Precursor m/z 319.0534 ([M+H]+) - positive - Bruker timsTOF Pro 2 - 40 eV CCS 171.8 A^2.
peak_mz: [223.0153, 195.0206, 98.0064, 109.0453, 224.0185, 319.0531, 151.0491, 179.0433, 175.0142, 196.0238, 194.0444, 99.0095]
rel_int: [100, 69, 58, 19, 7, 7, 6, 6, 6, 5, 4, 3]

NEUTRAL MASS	318.0450
PRECURSOR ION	C13H11F4N2OS+
DIAGNOSTIC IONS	109.0453 = fluorobenzyl
FORMULA	C13H10F4N2OS
GROUPS	amide, benzene ring, thiazole, trifluoromethyl, aryl fluoride
SMILES	O=C(NCC(F)(F)F)c1cnc(Cc2ccc(F)cc2)s1
